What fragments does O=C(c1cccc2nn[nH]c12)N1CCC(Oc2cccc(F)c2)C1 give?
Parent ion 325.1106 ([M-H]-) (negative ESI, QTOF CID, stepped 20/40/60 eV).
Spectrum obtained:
mass: 111.025; 213.079; 325.111; 91.018; 117.033
INTENSITY: 1.00; 0.45; 0.23; 0.07; 0.04
